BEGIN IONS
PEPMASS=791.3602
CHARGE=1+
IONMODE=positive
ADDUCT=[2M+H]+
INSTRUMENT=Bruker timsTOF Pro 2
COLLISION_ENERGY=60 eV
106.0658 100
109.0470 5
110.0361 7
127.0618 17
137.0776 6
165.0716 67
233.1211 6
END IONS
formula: C21H22FN5O2
precursor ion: C42H45F2N10O4+
groups: urea, benzene ring, pyridine, pyrazole, aryl fluoride
smiles: O=C(Nc1ccn(CCc2ccncc2)n1)NC1CCCOc2cc(F)ccc21
